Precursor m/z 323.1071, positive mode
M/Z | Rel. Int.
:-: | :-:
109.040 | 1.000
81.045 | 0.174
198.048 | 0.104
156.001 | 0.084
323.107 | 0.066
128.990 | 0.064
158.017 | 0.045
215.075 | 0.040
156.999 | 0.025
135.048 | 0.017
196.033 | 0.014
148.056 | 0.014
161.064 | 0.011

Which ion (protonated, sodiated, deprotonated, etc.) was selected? [M+H]+. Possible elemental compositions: C15H16ClFN4O (+0.5 ppm), C16H19FN2S2 (+7.6 ppm), C12H19F5O2S (-8.6 ppm); 72 CHNOPSFCl formulas within 10 ppm. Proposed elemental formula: C15H16ClFN4O. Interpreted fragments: 215.075 C10H13ClFN2+, 198.048 C10H10ClFN+, 158.017 C7H6ClFN+, 156.001 C7H4ClFN+, 128.990 C6H3ClF+, 109.040 C5H5N2O+, 81.045 C4H5N2+. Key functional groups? amide, aniline nitrogen, benzene ring, pyrrolidine, imidazole, aryl fluoride, aryl chloride. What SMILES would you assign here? c1(F)ccc(N2CCC(NC(=O)Cc3ncc[nH]3)C2)cc1Cl. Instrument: Bruker timsTOF Pro 2. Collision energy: stepped 20/40/60 eV. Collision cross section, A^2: 176.4.
